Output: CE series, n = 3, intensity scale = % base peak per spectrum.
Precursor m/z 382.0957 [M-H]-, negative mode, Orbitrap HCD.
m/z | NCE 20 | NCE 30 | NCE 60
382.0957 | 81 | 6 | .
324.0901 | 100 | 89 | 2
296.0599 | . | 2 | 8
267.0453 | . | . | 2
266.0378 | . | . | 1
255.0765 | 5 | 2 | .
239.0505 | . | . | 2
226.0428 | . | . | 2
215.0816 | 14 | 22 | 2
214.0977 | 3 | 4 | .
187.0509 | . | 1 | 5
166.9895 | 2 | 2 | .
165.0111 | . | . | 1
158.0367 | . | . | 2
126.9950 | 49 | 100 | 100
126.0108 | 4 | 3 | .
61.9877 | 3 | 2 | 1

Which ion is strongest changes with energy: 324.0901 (C18H15ClN3O-) at the low end, 126.9950 (C6H4ClO-) at the high end.
{"fragments": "324.0901 C18H15ClN3O-, 126.9950 C6H4ClO-", "formula": "C20H18ClN3O3", "smiles": "CCOc1ccc(-c2cccc(NC(=O)COc3ccc(Cl)cc3)c2)nn1"}
